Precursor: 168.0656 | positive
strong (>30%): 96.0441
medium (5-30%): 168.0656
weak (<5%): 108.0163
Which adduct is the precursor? [M+H]+
Candidate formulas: C8H9NO3 (+0.5 ppm), C6H11F2NS (+1.8 ppm)
Formula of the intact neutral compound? C8H9NO3
Sum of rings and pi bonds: 5
Predicted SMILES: CC(Oc1cccnc1)C(=O)O
Which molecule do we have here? 2-(pyridin-3-yloxy)propanoic acid
Which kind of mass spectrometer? Orbitrap ID-X
CE: NCE 30%
